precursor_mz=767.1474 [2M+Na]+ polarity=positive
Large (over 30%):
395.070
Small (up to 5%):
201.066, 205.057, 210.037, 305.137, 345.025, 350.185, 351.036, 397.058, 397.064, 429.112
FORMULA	C18H16N2O5S
FRAGMENTS	201.066 C11H9N2O2+
RDBE	12
SMILES	COc1ccc(-c2noc(CSc3ccccc3C(=O)O)n2)cc1OC
INSTRUMENT	Bruker timsTOF Pro 2
COLLISION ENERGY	stepped 20/40/60 eV
CCS	254.4
